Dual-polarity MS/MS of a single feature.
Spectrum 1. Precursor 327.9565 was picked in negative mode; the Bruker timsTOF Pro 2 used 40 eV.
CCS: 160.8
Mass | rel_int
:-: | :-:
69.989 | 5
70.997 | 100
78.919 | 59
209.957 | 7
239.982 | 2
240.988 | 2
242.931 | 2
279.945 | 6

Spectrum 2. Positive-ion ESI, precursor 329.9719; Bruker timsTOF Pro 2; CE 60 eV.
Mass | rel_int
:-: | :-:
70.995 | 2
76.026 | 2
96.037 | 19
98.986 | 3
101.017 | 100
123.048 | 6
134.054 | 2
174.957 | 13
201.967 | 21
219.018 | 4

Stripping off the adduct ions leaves 328.9638 from 327.9565 as [M-H]-, 328.9646 from 329.9719 as [M+H]+.
FORMULA: C11H9BrFN3OS
FRAGMENTS: from the [M+H]+ precursor, 201.967 C7H6BrFN+; 174.957 C6H5BrF+; 123.048 C7H6FN+; 101.017 C3H5N2S+
SMILES: Cc1nnsc1C(=O)Nc1ccc(Br)c(C)c1F
